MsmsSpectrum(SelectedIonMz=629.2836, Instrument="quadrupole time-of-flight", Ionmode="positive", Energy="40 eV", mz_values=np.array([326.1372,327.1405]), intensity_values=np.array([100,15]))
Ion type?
[2M+Na]+
Formula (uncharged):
C17H21NO4
Compute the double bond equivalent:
8
